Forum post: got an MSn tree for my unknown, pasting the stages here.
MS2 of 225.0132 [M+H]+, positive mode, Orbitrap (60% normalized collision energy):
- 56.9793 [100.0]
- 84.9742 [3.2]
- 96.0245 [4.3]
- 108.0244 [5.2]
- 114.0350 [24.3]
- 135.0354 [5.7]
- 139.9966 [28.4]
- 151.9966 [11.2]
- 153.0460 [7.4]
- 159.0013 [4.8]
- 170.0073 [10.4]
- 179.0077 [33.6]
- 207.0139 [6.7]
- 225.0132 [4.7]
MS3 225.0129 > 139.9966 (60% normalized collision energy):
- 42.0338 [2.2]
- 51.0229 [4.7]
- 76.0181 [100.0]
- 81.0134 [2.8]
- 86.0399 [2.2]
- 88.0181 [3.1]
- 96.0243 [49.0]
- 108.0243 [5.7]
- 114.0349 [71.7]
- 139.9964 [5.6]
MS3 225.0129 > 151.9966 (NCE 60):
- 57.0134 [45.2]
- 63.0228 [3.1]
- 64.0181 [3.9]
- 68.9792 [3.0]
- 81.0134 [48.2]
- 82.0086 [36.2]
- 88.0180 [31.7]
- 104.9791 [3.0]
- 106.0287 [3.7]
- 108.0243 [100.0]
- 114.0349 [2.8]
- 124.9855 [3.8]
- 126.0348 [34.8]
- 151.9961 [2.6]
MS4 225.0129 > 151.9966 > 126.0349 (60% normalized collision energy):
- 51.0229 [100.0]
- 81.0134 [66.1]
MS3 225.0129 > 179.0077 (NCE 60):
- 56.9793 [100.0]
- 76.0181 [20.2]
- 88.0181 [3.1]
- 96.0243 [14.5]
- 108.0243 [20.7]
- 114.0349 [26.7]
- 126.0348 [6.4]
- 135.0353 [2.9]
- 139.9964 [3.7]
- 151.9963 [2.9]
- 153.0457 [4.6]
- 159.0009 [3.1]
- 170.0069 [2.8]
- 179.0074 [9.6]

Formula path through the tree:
C9H6FN2O2S+ -(CH2O2)-> C8H4FN2S+
- Based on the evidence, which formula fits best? C9H5FN2O2S
- Report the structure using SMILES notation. O=C(O)c1csc(-c2ncccc2F)n1
- Compound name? 2-(3-fluoropyridin-2-yl)-1,3-thiazole-4-carboxylic acid
